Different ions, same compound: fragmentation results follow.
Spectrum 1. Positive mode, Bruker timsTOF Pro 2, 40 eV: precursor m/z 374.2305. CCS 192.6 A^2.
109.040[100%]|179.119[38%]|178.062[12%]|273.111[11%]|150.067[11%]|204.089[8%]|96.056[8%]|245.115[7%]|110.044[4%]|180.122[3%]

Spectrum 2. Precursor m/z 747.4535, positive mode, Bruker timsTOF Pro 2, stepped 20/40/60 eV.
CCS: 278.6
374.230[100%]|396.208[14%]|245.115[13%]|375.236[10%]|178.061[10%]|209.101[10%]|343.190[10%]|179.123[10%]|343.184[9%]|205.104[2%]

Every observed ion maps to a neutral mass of 373.2232 from 374.2305 as [M+H]+; 373.2231 from 747.4535 as [2M+H]+.
formula: C18H27N7O2
fragments: from the [M+H]+ precursor, 273.111 C12H13N6O2+, 179.119 C10H15N2O+, 178.062 C8H8N3O2+, 150.067 C7H8N3O+, 109.040 C5H5N2O+
smiles: CCC(CC)n1nc(C(=O)N2Cc3nnc(C)n3CC2C(=O)NC)cc1C
